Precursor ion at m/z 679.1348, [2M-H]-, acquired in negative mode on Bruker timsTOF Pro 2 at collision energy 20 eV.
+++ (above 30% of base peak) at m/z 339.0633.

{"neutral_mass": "340.0705", "formula": "C12H15F3N2O4S"}
